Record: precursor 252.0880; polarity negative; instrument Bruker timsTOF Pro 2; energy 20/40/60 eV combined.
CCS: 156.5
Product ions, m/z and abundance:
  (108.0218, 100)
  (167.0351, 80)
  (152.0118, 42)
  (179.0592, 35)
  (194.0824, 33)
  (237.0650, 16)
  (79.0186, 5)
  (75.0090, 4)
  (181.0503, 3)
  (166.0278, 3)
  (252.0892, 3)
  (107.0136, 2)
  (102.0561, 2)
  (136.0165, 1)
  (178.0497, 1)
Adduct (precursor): [M-H]-
What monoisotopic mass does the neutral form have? 253.0950
What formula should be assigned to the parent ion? C12H14NO5-
Propose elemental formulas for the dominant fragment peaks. 194.0824 C10H12NO3-; 179.0592 C9H9NO3-; 167.0351 C8H7O4-; 152.0118 C7H4O4-; 108.0218 C6H4O2-
Looking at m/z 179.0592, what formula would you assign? C9H9NO3-
Loss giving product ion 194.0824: C2H2O2
Which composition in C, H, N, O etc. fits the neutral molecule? C12H15NO5
Rings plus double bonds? 6
Compound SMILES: CCNC(=O)COC(=O)c1cc(OC)ccc1O
